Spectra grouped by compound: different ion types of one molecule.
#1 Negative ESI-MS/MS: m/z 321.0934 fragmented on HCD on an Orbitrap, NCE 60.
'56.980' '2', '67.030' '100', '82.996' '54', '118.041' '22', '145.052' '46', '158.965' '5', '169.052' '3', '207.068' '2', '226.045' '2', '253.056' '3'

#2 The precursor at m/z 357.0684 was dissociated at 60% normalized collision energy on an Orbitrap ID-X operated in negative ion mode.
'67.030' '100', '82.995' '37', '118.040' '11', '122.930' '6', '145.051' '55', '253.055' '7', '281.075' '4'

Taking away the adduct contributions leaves 322.1007 from 321.0934 as [M-H]-, 322.0990 from 357.0684 as [M+Cl]-.
Question: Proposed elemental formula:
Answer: C16H14N6S
Question: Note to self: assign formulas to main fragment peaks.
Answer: from the [M-H]- precursor, 145.052 C7H5N4-, 82.996 C4H3S-, 67.030 C3H3N2-
Question: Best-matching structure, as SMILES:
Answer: c1cnc2ncnc(NCC(c3ccsc3)n3cccn3)c2c1
